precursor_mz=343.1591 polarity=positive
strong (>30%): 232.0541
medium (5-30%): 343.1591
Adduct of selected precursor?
[M+H]+
Neutral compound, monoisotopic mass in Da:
342.1514
Possible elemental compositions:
C18H28ClO2P (+0.8 ppm), C18H22N4OS (+1.1 ppm), C15H23FN4O2S (-2.2 ppm); 26 CHNOPSFCl formulas within 5 ppm
Based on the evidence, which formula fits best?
C18H22N4OS
Which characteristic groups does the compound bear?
amide, thioether, benzene ring, pyrrolidine
SMILES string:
Cc1ccc(-n2cnnc2SCC(=O)N2CCC(C3CC3)C2)cc1
Which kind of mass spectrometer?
Orbitrap ID-X
Collision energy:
20% (normalized)
